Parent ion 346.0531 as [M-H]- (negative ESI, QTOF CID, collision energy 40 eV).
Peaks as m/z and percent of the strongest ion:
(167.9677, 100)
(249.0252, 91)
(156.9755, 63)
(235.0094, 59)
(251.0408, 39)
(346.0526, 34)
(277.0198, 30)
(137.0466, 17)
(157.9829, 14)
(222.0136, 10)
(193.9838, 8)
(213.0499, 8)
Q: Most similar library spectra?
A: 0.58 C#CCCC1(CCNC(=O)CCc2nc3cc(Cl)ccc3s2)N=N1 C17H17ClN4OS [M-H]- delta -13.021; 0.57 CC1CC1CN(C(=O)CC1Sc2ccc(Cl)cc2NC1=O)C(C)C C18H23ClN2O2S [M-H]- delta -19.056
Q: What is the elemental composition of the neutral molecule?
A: C15H14ClN5OS
Q: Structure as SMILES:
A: O=C(c1c[nH]nn1)N1CCC(c2nc3cc(Cl)ccc3s2)CC1
